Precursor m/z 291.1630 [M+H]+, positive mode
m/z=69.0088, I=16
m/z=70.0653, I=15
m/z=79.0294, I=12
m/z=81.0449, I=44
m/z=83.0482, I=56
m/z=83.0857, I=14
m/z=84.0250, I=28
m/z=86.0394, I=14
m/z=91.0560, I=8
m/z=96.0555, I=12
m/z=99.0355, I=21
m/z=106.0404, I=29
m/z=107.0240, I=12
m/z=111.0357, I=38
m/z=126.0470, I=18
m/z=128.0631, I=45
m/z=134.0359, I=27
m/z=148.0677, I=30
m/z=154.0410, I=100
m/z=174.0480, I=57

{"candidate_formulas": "C12H20F2N4O2 (+1.0 ppm), C14H26O4S (+1.9 ppm), C15H19FN4O (+4.9 ppm), C15H27FS2 (+6.6 ppm), C18H18N4 (+8.9 ppm); 16 CHNOPSFCl formulas within 10 ppm", "formula": "C12H20F2N4O2", "fragments": "174.0480 C6H6F2N3O+; 154.0410 C6H5FN3O+; 111.0357 C5H4FN2+; 83.0482 C5H7O+; 81.0449 C4H5N2+", "smiles": "OCC(NC(=O)Nc1ccn(CC(F)F)n1)C(C)(C)C", "instrument": "Bruker timsTOF Pro 2", "collision_energy": "60 eV", "ccs": "167.6"}
